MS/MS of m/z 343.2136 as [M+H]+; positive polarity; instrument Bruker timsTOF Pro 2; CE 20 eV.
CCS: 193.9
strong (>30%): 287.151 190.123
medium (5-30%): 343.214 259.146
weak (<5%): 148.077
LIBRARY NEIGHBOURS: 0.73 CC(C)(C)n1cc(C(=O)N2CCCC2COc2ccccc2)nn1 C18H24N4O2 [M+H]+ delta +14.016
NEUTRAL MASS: 342.2056
CANDIDATE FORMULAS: C19H26N4O2 (+2.2 ppm), C13H28F2N4O4 (-4.5 ppm), C14H26F4N4O (+6.0 ppm), C13H31ClN4O4 (+8.6 ppm), C24H26N2 (-9.6 ppm); 33 CHNOPSFCl formulas within 10 ppm
FORMULA: C19H26N4O2
SMILES: CCCOc1ccc2c(c1)CCN(C(=O)c1cn(C(C)(C)C)nn1)C2
NAME: 2-(1-tert-butyl-1H-1,2,3-triazole-4-carbonyl)-6-propoxy-1,2,3,4-tetrahydroisoquinoline
